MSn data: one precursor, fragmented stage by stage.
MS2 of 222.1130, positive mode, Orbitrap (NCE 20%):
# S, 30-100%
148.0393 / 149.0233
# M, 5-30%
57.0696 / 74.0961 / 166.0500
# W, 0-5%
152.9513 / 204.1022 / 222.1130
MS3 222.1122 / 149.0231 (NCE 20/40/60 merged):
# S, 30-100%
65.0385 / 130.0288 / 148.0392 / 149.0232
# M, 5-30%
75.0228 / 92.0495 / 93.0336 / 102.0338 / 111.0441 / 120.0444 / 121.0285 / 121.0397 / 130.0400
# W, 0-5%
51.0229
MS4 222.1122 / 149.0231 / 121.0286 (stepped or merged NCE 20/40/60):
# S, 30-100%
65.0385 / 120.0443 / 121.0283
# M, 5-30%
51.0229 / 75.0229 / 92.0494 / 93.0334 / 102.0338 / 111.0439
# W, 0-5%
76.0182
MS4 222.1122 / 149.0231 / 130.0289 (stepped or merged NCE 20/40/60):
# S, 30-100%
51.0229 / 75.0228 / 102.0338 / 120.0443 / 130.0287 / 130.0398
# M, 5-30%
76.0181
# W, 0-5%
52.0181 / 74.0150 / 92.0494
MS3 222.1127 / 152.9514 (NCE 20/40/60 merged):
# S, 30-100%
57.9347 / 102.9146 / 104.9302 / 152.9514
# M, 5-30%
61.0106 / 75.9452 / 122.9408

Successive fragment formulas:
C12H16NO3+, minus C4H11N gives C8H5O3+, minus CO gives C7H5O2+
1. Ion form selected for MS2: [M+H]+
2. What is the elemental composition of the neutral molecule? C12H15NO3
3. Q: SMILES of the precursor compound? CC(C)(C)NC(=O)c1ccccc1C(=O)O
4. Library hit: 2-(tert-butylcarbamoyl)benzoic acid
